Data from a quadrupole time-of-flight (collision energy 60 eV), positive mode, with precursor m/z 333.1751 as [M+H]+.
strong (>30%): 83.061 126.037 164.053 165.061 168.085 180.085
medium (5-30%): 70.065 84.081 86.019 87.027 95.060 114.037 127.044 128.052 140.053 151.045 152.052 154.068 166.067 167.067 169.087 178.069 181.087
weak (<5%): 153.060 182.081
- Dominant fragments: 180.085 C10H14NS+, 168.085 C9H14NS+, 165.061 C9H11NS+, 164.053 C9H10NS+, 83.061 C4H7N2+
- Deduce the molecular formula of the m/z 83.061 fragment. C4H7N2+
- What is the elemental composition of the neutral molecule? C17H24N4OS
- What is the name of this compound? 1-[3-(4,5-dimethyl-1,3-thiazol-2-yl)piperidin-1-yl]-3-(4-methyl-1H-pyrazol-1-yl)propan-1-one
- Elucidated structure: Cc1cnn(CCC(=O)N2CCCC(c3nc(C)c(C)s3)C2)c1
